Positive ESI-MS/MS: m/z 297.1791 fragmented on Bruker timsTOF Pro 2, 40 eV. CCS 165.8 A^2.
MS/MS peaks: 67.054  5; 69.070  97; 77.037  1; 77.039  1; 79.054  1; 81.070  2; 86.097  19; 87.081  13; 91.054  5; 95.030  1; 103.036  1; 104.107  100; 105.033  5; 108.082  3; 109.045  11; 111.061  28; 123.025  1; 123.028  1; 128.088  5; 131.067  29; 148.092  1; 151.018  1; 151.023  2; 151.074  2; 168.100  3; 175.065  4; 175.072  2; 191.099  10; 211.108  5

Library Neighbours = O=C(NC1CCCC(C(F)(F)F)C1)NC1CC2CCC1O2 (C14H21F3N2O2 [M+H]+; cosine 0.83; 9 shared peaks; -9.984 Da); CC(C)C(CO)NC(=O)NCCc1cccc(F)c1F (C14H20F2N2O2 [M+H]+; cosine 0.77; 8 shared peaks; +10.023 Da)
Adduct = [M+H]+
Candidate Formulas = C13H23F3N2O2 (+2.2 ppm), C18H26ClF (+3.8 ppm), C15H30ClFS (-7.6 ppm), C8H24N8O2S (-8.3 ppm); 19 CHNOPSFCl formulas within 10 ppm
Formula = C13H23F3N2O2
Fragments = 131.067 C7H9F2+; 111.061 C7H8F+; 104.107 C5H14NO+; 86.097 C5H12N+; 69.070 C5H9+
Smiles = CC(C)C(CO)NC(=O)NC(C1CCCC1)C(F)(F)F
